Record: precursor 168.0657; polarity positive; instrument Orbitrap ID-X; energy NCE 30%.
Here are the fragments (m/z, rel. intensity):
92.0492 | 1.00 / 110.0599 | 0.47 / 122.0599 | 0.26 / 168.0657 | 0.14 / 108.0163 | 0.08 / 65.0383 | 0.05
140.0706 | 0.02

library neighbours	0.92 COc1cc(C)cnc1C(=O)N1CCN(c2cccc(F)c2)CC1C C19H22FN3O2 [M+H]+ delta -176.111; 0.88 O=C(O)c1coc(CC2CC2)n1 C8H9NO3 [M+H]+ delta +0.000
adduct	[M+H]+
candidate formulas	C8H9NO3 (+1.1 ppm), C6H11F2NS (+2.4 ppm)
formula	C8H9NO3
fragments	122.0599 C7H8NO+; 110.0599 C6H8NO+; 92.0492 C6H6N+
smiles	O=C(O)c1ncc(C)cc1OC
